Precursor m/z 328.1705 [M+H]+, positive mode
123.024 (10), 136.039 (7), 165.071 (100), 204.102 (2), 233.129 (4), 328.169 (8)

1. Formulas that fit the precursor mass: C10H20F3N7O2 (+0.5 ppm), C20H22FNO2 (-0.7 ppm), C14H30ClNO3S (-0.8 ppm), C15H23ClFN5 (+1.9 ppm), C15H22F5NO (+3.3 ppm); 17 CHNOPSFCl formulas within 5 ppm
2. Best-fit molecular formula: C20H22FNO2
3. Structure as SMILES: c1cc(F)ccc1C(=O)CCCN1CCOC(c2ccccc2)C1
4. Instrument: Orbitrap ID-X
5. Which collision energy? NCE 30%
